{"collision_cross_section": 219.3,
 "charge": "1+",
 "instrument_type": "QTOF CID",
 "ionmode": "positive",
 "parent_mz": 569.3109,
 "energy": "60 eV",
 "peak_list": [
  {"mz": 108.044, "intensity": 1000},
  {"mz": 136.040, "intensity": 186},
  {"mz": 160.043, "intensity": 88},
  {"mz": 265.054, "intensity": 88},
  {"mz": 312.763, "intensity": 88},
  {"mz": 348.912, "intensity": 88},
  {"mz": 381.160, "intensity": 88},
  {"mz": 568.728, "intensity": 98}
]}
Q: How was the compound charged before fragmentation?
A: [2M+H]+
Q: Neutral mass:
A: 284.1525
Q: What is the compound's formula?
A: C17H20N2O2
Q: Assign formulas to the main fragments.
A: 136.040 C7H6NO2+; 108.044 C6H6NO+
Q: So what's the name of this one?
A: 3-cyclopropyl-N-ethyl-N-(2-phenylethyl)-1,2-oxazole-4-carboxamide
Q: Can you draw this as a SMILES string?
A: CCN(CCc1ccccc1)C(=O)c1conc1C1CC1
